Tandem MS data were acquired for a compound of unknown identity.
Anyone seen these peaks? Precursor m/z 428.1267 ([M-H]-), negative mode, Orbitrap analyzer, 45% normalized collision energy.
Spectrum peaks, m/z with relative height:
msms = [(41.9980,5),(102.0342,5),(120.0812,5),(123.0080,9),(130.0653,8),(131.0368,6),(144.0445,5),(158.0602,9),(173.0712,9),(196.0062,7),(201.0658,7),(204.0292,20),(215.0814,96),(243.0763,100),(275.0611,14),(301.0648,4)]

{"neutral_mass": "429.1358", "precursor_ion": "C21H22N3O5S-", "fragments": "243.0763 C13H11N2O3-; 215.0814 C12H11N2O2-; 173.0712 C10H9N2O-", "diagnostic_ions": "41.9980 = cyanate", "formula": "C21H23N3O5S", "rdbe": "12", "groups": "amide; methoxy; aniline nitrogen; sulfonamide; benzene ring", "name": "N-(4-{4-METHOXY-3-[METHYL(4-METHYLPHENYL)SULFAMOYL]PHENYL}-3-METHYL-1,2-OXAZOL-5-YL)ACETAMIDE", "smiles": "COc1ccc(-c2c(C)noc2NC(C)=O)cc1S(=O)(=O)N(C)c1ccc(C)cc1"}
